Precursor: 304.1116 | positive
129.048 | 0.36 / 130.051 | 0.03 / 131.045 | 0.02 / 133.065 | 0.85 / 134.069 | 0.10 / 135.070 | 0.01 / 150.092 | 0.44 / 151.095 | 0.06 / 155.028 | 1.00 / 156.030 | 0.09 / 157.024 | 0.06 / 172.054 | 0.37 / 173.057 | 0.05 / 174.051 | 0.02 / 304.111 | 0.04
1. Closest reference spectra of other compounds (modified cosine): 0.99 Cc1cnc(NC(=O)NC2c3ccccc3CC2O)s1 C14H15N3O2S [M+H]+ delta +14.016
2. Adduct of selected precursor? [M+H]+
3. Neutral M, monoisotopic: 303.1041
4. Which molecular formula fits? C15H17N3O2S
5. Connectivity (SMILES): CCc1cnc(NC(=O)NC2c3ccccc3CC2O)s1
6. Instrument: Bruker timsTOF Pro 2
7. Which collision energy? 20 eV
8. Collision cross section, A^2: 168.7
